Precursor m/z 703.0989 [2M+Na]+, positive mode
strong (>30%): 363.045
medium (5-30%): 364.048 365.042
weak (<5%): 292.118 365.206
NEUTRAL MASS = 340.0551
FORMULA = C14H16N2O4S2
SMILES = CC(C(=O)NC1CC1)S(=O)(=O)Cc1cc(-c2cccs2)on1
INSTRUMENT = Bruker timsTOF Pro 2
COLLISION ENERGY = 20/40/60 eV combined
CCS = 262.2
